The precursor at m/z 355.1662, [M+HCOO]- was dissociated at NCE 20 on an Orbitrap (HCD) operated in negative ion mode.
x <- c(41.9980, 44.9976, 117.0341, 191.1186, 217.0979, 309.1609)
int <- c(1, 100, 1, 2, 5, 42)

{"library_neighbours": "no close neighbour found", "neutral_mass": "310.1681", "formula": "C19H22N2O2", "class": "Benzene and substituted derivatives", "smiles": "N(CCCNC(=O)Cc1ccccc1)C(=O)Cc1ccccc1"}
